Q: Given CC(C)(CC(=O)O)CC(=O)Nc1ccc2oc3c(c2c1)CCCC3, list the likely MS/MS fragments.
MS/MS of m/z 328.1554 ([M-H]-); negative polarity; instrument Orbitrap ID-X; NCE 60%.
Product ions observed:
* 41.003; 4% (C2HO-)
* 59.013; 2% (C2H3O2-)
* 97.065; 18% (C6H9O-)
* 158.060; 4% (C10H8NO-)
* 186.091; 100% (C12H12NO-)
* 230.081; 3% (C13H12NO3-)
* 256.133; 5% (C16H18NO2-)
* 284.165; 42% (C18H22NO2-)
